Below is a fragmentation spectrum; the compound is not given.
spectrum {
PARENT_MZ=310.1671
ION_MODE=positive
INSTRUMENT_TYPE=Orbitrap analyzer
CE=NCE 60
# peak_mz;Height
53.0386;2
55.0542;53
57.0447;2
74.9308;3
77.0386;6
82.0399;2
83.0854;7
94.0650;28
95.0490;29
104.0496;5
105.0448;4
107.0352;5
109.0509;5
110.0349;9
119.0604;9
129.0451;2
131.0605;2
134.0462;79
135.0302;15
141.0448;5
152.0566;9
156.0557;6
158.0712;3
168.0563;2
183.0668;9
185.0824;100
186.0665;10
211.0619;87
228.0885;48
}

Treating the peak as [M+H]+ leaves a neutral of 310.1671 - 1.0073 = 309.1598 Da.
Candidate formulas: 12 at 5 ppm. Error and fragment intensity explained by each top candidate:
C14H20FN5O2 -0.9 ppm, 51%
C17H19N5O +2.8 ppm, 99%
C13H24FNO6 +3.4 ppm, 56%
Peak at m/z 134.0462: consistent with C5H4N5+ from C17H19N5O, impossible for C13H24FNO6.
Top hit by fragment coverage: C17H19N5O [+2.8 ppm, RDBE 11]
Can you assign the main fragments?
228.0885 C11H10N5O+, loss of C6H10
211.0619 C11H7N4O+, loss of C6H13N
185.0824 C10H9N4+, loss of C7H11NO
134.0462 C5H4N5+, loss of C12H16O
55.0542 C4H7+, loss of C13H13N5O
Product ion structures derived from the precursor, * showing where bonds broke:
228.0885 *Nc1nc(Oc2ccccc2)nc2nc[nH]c12
211.0619 *c1nc(Oc2ccccc2)nc2nc[nH]c12
134.0462 *Nc1nc(*)nc2nc[nH]c12
Structure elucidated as c1ccc(Oc2nc(NC3CCCCC3)c3[nH]cnc3n2)cc1; its formula is C17H19N5O.
